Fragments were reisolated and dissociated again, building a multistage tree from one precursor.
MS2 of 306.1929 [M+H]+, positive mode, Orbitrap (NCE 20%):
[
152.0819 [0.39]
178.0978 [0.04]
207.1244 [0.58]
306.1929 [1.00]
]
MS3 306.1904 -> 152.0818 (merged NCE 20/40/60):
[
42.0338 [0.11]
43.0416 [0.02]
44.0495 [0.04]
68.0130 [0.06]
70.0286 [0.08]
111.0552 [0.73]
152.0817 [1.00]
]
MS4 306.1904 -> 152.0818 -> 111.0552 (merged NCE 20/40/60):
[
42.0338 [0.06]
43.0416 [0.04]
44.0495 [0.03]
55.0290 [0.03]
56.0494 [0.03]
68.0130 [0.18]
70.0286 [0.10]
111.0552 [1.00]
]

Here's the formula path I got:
C15H24N5O2+ -(C8H14N2O)-> C7H10N3O+ -(C2H3N)-> C5H7N2O+
{"formula": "C15H23N5O2", "smiles": "COc1cc(N2CCN(CC(=O)N3CCCC3)CC2)ncn1", "name": "2-[4-(6-methoxypyrimidin-4-yl)piperazin-1-yl]-1-(pyrrolidin-1-yl)ethan-1-one"}
